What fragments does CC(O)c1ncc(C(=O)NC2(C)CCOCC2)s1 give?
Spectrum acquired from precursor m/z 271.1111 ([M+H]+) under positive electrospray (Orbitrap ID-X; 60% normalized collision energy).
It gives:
big peaks (above 30% of base peak): 97.0646; 112.0214; 58.9948
mid-size peaks (5-30%): 69.0696; 43.0177; 155.0274; 79.0540; 41.0385
